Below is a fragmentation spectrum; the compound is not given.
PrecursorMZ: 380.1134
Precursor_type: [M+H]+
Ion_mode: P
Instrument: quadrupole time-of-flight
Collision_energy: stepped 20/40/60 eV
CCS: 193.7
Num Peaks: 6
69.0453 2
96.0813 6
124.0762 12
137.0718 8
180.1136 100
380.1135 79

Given [M+H]+, one obtains M = 380.1134 - 1.0073 = 379.1061 Da.
Candidate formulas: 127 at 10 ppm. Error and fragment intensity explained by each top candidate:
C17H14ClN9 +0.1 ppm, 100%
C14H17N7O4S -0.4 ppm, 100%
C9H15ClF5N9 +0.6 ppm, 100%
C22H13N5O2 -2.1 ppm, 100%
C16H18ClN5O4 +3.7 ppm, 100%
Candidates C16H18ClN5O4 and C17H14ClN9 explain the spectrum equally; C16H18ClN5O4 is correct (+3.7 ppm, RDBE 10).
Peak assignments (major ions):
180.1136 C9H14N3O+, loss of C7H5ClN2O3
137.0718 C7H9N2O+, loss of C9H10ClN3O3
124.0762 C7H10NO+, loss of C9H9ClN4O3
96.0813 C6H10N+, loss of C10H9ClN4O4
Explained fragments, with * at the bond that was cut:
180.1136 *CN1CCCC(c2nc(C)no2)C1
124.0762 *C(=O)CN1CCCC(*)C1
96.0813 *CN1CCCC(*)C1
Taken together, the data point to Cc1noc(C2CCCN(CC(=O)Nc3ccc(Cl)cc3[N+](=O)[O-])C2)n1 (C16H18ClN5O4).
